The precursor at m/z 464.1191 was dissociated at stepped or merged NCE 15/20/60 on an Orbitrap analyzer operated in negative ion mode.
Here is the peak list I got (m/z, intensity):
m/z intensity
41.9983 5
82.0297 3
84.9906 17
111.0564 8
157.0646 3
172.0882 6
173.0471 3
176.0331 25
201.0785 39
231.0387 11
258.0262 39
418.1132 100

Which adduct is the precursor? [M+HCOO]-. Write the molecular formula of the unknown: C19H16F3N5O3. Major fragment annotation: 418.1132 C19H15F3N5O3-, 201.0785 C10H9N4O-, 176.0331 C7H5F3NO-, 84.9906 CF3O-, 41.9983 CNO-. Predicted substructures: amide, benzene ring, pyridine, trifluoromethyl. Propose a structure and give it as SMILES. O=C(Cn1nc(-c2cccnc2)n(C2CC2)c1=O)Nc1ccc(OC(F)(F)F)cc1.
